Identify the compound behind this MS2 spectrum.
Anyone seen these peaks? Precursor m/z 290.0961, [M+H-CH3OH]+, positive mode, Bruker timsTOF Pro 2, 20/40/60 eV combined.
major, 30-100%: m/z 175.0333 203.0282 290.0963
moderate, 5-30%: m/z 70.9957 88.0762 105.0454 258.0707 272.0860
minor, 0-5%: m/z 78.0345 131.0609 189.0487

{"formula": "C15H19N3O3S", "smiles": "COC(OC)C(C)NC(=O)Cc1csc(-c2ccccn2)n1"}
